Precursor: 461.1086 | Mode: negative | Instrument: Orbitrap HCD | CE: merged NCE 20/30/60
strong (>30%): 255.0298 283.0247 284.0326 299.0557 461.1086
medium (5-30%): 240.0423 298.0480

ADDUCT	[M-H]-
FORMULA	C22H22O11
NAME	Tectoridin
SMILES	COc1c(OC2OC(CO)C(O)C(O)C2O)cc2occ(-c3ccc(O)cc3)c(=O)c2c1O
REPORTED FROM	Iris domestica, Iris tectorum, Pueraria montana, among others
